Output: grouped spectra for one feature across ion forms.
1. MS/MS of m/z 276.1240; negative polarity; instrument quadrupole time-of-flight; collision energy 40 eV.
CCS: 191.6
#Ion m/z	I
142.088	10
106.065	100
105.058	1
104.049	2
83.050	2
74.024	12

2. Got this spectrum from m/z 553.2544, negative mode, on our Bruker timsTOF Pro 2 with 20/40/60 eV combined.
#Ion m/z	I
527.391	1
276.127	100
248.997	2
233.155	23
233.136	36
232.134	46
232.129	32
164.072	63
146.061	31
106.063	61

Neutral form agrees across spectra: 277.1313 from 276.1240 as [M-H]-; 277.1308 from 553.2544 as [2M-H]-.
- Based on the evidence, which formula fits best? C15H19NO4
- Fragment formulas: from the [M-H]- precursor, 142.088 C7H12NO2-; 106.065 C7H8N-; 74.024 C2H4NO2-
- Identify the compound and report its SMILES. Cc1ccc(NC(=O)COC2CCCC2)cc1C(=O)O
- Give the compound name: 5-[2-(cyclopentyloxy)acetamido]-2-methylbenzoic acid
